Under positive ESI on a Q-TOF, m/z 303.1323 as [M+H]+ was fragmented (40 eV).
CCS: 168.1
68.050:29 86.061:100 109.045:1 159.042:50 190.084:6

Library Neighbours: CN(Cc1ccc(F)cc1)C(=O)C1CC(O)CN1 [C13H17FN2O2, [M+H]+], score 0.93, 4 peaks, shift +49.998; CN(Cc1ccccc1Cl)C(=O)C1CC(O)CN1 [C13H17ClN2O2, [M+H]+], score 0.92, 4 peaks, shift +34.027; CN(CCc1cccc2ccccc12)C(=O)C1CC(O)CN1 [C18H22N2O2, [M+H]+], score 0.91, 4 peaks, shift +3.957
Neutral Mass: 302.1242
Candidate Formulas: C17H19FN2S (-0.9 ppm), C10H19N6O3P (-2.0 ppm), C14H17F3N2O2 (+2.7 ppm), C16H18N2O4 (-5.4 ppm), C11H18N4O6 (+7.9 ppm); 37 CHNOPSFCl formulas within 10 ppm
Formula: C14H17F3N2O2
Precursor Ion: C14H18F3N2O2+
Fragments: 190.084 C9H11F3N+, 159.042 C8H6F3+, 86.061 C4H8NO+, 68.050 C4H6N+
Smiles: CN(Cc1cccc(C(F)(F)F)c1)C(=O)C1CC(O)CN1
